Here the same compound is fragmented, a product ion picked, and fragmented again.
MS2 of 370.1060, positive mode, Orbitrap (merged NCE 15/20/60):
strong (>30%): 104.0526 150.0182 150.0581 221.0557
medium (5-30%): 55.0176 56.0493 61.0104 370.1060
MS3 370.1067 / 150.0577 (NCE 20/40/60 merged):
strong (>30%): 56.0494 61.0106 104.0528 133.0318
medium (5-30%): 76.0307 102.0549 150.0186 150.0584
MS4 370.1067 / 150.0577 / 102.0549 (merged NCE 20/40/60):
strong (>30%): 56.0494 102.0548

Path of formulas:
C15H20N3O6S+, minus C10H8N2O4 gives C5H12NO2S+, minus CH4S gives C4H8NO2+
adduct: [M+H]+
formula: C15H19N3O6S
smiles: CSCCC(NC(=O)CCNC(=O)c1ccc([N+](=O)[O-])cc1)C(=O)O
